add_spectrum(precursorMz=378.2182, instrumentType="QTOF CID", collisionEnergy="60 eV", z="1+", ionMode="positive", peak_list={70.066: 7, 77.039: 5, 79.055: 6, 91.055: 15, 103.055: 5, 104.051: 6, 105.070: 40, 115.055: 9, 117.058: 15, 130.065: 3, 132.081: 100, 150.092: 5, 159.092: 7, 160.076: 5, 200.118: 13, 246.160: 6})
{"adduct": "[M+H]+", "neutral_mass": "377.2103", "precursor_ion": "C23H28N3O2+", "fragments": "200.118 C12H14N3+; 132.081 C9H10N+; 117.058 C8H7N+; 105.070 C8H9+; 91.055 C7H7+", "diagnostic_ions": "91.055 = benzyl/tropylium, 70.066 = pyrrolinium (proline/pyrrolidine immonium)", "formula": "C23H27N3O2", "rdbe": "12", "groups": "amide; benzene ring; pyridine; pyrrolidine", "smiles": "O=C(NC1CCN(C(=O)CCc2ccccc2)C1)c1ccc2c(n1)CCCC2", "name": "N-[1-(3-phenylpropanoyl)pyrrolidin-3-yl]-5,6,7,8-tetrahydroquinoline-2-carboxamide"}
